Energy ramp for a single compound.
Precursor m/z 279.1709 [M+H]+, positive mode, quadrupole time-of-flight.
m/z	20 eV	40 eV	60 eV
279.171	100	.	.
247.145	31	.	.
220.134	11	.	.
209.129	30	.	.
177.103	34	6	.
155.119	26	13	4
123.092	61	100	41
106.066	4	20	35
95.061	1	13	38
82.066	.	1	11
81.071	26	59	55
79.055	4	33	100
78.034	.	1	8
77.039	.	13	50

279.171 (C15H23N2O3+) dominates at low energy and 79.055 (C6H7+) at high energy.
- Assign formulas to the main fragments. 247.145 C14H19N2O2+; 220.134 C13H18NO2+; 209.129 C11H17N2O2+; 177.103 C10H13N2O+; 155.119 C8H15N2O+; 123.092 C7H11N2+; 95.061 C5H7N2+; 81.071 C6H9+
- Elemental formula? C15H22N2O3
- Tentative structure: COCC1(c2noc(C3CC34CCOC4)n2)CCCC1
